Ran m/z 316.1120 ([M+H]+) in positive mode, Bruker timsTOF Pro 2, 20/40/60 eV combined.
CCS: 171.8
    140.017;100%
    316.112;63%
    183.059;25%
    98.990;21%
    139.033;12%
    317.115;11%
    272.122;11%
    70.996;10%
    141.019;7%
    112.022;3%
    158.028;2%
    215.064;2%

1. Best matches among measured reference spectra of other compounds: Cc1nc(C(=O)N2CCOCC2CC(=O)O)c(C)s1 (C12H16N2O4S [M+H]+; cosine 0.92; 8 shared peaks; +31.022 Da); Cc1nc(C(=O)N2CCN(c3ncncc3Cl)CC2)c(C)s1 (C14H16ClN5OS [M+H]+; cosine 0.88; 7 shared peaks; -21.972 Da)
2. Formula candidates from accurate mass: C10H16F3N3O5 (+1.6 ppm), C16H17N3O2S (+1.8 ppm), C13H21ClF3NS (+3.8 ppm), C9H20ClFN5O2P (+6.4 ppm), C18H18ClNO2 (+6.7 ppm); 48 CHNOPSFCl formulas within 10 ppm
3. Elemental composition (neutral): C16H17N3O2S
4. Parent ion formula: C16H18N3O2S+
5. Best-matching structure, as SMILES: Cc1nc(C(=O)N2CCN(c3ccccc3)C(=O)C2)c(C)s1
6. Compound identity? 4-(2,5-dimethyl-1,3-thiazole-4-carbonyl)-1-phenylpiperazin-2-one
